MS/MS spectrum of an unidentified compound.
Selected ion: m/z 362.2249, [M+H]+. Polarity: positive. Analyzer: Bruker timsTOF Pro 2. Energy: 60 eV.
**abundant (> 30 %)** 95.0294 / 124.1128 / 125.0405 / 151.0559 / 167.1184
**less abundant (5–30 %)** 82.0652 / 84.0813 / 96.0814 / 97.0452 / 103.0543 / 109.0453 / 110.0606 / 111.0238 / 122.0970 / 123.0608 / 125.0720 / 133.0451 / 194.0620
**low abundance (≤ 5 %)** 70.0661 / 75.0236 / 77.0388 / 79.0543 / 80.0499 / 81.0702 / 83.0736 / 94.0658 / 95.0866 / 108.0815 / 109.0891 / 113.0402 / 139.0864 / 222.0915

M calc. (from [M+H]+): 362.2249 - 1.0073 = 361.2176 Da
28 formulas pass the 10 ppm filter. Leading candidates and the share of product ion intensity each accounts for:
C17H29F2N3O3 -0.2 ppm, 80%
C18H33FNO3P -1.6 ppm, 73%
C20H28FN3O2 +3.0 ppm, 96%
C17H32FN3O2S -6.4 ppm, 80%
C13H25F2N9O +7.2 ppm, 92%
C20H28FN3O2 accounts for the largest share of fragment intensity and is selected (+3.0 ppm, RDBE 8).
Fragments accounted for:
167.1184 C9H15N2O+, loss of C11H14FNO
151.0559 C9H8FO+, loss of C11H21N3O
125.0405 C7H6FO+, loss of C13H23N3O
124.1128 C8H14N+, loss of C12H15FN2O2
95.0294 C6H4F+, loss of C14H25N3O2
Formula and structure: C20H28FN3O2; O=C(NC1CCN(C2CC2)CC1)N1CCC(Oc2ccc(F)cc2)CC1
